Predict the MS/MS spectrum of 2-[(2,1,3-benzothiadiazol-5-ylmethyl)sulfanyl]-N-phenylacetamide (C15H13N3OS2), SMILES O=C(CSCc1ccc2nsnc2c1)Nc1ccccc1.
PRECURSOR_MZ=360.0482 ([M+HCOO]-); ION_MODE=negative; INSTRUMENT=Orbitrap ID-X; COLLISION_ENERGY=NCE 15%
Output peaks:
**Dominant** 314.0420
**Intermediate** 195.0048	280.0543
**Minor** 134.0606
